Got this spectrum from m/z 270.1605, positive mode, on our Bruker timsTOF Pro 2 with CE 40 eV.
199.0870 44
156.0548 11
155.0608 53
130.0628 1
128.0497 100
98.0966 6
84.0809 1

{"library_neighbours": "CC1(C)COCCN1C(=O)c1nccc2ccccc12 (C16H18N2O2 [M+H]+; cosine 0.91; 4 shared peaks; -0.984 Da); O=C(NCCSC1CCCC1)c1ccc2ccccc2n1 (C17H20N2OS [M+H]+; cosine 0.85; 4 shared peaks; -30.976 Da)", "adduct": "[M+H]+", "candidate_formulas": "C16H19N3O (+1.5 ppm), C8H23N5O3S (+3.9 ppm), C15H24ClNO (-5.3 ppm); 12 CHNOPSFCl formulas within 10 ppm", "formula": "C16H19N3O", "groups": "amide; tertiary amine; benzene ring; pyridine; pyrrolidine", "name": "N-[2-(pyrrolidin-1-yl)ethyl]quinoline-2-carboxamide", "smiles": "O=C(NCCN1CCCC1)c1ccc2ccccc2n1"}
